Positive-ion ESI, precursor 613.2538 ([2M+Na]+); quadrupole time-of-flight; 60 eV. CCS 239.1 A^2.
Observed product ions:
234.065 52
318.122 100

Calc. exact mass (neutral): 295.1321
Which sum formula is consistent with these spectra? C17H17N3O2
What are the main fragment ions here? 318.122 C17H17N3NaO2+; 234.065 C12H9N3NaO+
Identity: 1-(2-phenylpyrimidine-4-carbonyl)-6-oxa-1-azaspiro[3.4]octane
Translate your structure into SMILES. O=C(c1ccnc(-c2ccccc2)n1)N1CCC12CCOC2
